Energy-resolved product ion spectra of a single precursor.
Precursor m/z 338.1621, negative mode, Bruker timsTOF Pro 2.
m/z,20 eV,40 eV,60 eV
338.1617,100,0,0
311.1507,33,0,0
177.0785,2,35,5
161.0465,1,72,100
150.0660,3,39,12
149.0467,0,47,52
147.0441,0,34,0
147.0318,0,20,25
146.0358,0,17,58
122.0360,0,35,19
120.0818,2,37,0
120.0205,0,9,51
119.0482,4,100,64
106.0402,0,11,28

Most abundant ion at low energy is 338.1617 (C18H20N5O2-); at high energy it is 161.0465 (C7H5N4O-).
Adduct	[M-H]-
Formula	C18H21N5O2
Smiles	CCN(CC(=O)Nc1c(C)cccc1C)c1ncnc2onc(C)c12
